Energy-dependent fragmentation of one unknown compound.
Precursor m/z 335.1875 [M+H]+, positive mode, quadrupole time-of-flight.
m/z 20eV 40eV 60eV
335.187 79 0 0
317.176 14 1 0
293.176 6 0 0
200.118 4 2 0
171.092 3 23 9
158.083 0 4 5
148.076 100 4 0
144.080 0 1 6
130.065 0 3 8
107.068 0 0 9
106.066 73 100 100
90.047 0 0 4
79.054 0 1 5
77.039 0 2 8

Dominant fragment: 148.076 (C9H10NO+) at low energy, 106.066 (C7H8N+) at high energy.
Question: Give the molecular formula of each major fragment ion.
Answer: 317.176 C20H21N4+; 171.092 C11H11N2+; 148.076 C9H10NO+; 106.066 C7H8N+
Question: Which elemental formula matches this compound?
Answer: C20H22N4O
Question: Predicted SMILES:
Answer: CC(=O)Nc1ccc(CNCCc2ccc(-n3cccn3)cc2)cc1
Question: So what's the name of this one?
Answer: N-{4-[({2-[4-(1H-pyrazol-1-yl)phenyl]ethyl}amino)methyl]phenyl}acetamide
